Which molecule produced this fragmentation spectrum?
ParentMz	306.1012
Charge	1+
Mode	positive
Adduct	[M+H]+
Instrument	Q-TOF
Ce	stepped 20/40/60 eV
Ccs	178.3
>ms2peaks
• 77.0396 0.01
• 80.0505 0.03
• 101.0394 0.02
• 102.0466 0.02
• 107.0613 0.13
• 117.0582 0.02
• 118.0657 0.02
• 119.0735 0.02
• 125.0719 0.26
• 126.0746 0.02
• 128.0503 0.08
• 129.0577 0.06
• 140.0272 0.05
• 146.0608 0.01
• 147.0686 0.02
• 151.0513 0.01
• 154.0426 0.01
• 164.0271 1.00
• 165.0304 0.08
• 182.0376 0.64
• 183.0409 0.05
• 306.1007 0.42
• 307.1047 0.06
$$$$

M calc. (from [M+H]+): 306.1012 - 1.0073 = 305.0939 Da
For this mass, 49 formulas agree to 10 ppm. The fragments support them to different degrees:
C10H13F2N5O4 +1.2 ppm, 95%
C15H16ClN3O2 +2.7 ppm, 95%
C13H12FN5O3 +4.9 ppm, 97%
Fragment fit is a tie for C15H16ClN3O2 and C13H12FN5O3. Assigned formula C15H16ClN3O2 (+2.7 ppm, RDBE 9).
Can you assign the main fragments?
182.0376 C9H9ClNO+, loss of C6H8N2O
164.0271 C9H7ClN+, loss of C6H10N2O2
140.0272 C7H7ClN+, loss of C8H10N2O2
129.0577 C9H7N+, loss of C6H10ClN2O2
128.0503 C9H6N+, loss of C6H11ClN2O2
125.0719 C6H9N2O+, loss of C9H8ClNO
107.0613 C6H7N2+, loss of C9H10ClNO2
Which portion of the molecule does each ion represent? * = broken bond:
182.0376 *C(=O)c1cc(Cl)ccc1NCC
140.0272 *CNc1ccc(Cl)cc1*
125.0719 *Nc1c[nH]c(=O)c(C)c1
The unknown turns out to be 5-chloro-2-(ethylamino)-N-(5-methyl-6-oxo-1,6-dihydropyridin-3-yl)benzamide; its formula is C15H16ClN3O2 and its SMILES is CCNc1ccc(Cl)cc1C(=O)Nc1c[nH]c(=O)c(C)c1.
